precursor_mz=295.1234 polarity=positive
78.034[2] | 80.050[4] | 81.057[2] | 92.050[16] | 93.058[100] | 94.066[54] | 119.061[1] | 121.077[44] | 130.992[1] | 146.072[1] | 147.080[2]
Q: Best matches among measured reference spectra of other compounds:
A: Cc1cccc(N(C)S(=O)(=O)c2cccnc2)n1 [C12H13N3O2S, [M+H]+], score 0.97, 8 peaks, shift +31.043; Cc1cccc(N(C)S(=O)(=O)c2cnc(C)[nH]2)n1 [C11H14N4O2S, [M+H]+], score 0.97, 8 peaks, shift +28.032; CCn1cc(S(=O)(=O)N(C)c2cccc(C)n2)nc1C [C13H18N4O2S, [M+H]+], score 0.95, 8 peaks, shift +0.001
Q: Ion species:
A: [M+H]+
Q: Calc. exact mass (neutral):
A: 294.1150
Q: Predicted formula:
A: C13H18N4O2S
Q: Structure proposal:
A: Cc1cccc(N(C)S(=O)(=O)c2cn(C(C)C)cn2)n1
Q: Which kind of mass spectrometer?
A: Bruker timsTOF Pro 2
Q: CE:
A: 60 eV
Q: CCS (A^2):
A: 165.2
